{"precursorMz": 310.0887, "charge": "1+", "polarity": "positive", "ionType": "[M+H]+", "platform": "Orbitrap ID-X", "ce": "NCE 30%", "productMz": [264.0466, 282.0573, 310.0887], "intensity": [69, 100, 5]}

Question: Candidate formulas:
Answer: C13H16ClN5S (-0.2 ppm), C15H13F2NO4 (+0.5 ppm), C10H17ClFN5OS (-3.9 ppm), C11H20NO5PS (+4.7 ppm); 28 CHNOPSFCl formulas within 5 ppm
Question: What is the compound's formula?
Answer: C15H13F2NO4
Question: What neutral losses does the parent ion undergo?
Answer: C2H4 (ethylene) to 282.0573; C2H6O (ethanol) to 264.0466
Question: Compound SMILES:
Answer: CCOC(=O)c1cn2c3c(c(F)c(F)cc3c1=O)OCC2C
